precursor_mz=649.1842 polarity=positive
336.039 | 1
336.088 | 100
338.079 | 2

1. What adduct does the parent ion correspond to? [2M+Na]+
2. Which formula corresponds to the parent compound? C14H19NO5S
3. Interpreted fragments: 336.088 C14H19NNaO5S+
4. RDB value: 6
5. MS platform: Bruker timsTOF Pro 2
6. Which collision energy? 20/40/60 eV combined
7. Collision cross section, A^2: 251.6
